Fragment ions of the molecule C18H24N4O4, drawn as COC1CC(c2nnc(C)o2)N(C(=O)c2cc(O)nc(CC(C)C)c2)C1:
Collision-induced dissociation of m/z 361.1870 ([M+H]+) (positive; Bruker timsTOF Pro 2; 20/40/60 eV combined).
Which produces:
strong (>30%): 94.029 [C5H4NO+] 178.087 [C10H12NO2+] 245.129 [C14H17N2O2+] 277.156 [C15H21N2O3+] 361.188 [C18H25N4O4+]
medium (5-30%): 84.081 [C5H10N+] 150.092 [C9H12NO+] 203.082 [C11H11N2O2+]
CCS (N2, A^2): 190.2
